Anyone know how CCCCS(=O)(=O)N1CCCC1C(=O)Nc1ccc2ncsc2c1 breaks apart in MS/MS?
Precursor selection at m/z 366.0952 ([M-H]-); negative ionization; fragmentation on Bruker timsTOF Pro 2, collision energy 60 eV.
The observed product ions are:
Product m/z, Abundance (%)
246.070, 9
149.018, 100
115.030, 28
91.030, 6
Collision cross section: 195.2
